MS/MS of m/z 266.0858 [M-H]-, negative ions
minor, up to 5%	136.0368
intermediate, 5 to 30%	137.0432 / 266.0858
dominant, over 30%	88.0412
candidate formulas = C13H17NO3S (+0.6 ppm), C13H15ClFN3 (-2.9 ppm), C14H10FN5 (+3.9 ppm); 19 CHNOPSFCl formulas within 10 ppm
formula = C13H17NO3S
fragments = 137.0432 C8H9S-, 88.0412 C3H6NO2-
name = (2R)-2-{2-[(2,4-dimethylphenyl)sulfanyl]acetamido}propanoic acid
smiles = O=C(O)C(C)NC(=O)CSc1ccc(C)cc1C
instrument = Bruker timsTOF Pro 2
collision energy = 20/40/60 eV combined
ccs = 163.6
